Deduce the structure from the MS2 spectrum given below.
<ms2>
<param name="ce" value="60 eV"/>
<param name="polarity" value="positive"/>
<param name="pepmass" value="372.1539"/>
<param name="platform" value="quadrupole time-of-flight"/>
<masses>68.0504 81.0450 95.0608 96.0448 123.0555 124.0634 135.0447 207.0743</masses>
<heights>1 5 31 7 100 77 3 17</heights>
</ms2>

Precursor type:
[M+H]+
Monoisotopic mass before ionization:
371.1457
What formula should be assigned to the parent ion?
C17H21F3N3O3+
Which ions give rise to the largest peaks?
124.0634 C6H8N2O+, 123.0555 C6H7N2O+, 95.0608 C5H7N2+
Any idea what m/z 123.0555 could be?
C6H7N2O+
Loss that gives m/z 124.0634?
C11H13F3NO2
Neutral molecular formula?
C17H20F3N3O3
Hydrogen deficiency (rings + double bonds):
8
functional_groups:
tertiary amine, benzene ring, pyrazole, trifluoromethyl
Title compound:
[(1,3-dioxaindan-5-yl)methyl]({[1,3-dimethyl-5-(2,2,2-trifluoroethoxy)-1H-pyrazol-4-yl]methyl})methylamine
Top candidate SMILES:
Cc1nn(C)c(OCC(F)(F)F)c1CN(C)Cc1ccc2c(c1)OCO2
